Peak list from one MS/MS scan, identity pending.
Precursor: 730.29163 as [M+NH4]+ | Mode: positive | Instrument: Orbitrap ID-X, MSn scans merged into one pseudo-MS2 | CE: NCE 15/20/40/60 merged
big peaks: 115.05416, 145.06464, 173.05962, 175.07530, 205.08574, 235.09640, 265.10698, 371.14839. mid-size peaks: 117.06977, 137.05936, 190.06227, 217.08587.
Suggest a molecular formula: C33H44O17
Tentative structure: COc1cc(C2OCC3C(c4cc(OC)c(OC5OC(CO)C(O)C(O)C5O)c(OC)c4)OCC23)ccc1OC1OC(CO)C(O)C(O)C1O
Structure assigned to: (+)-Medioresinol Di-O-
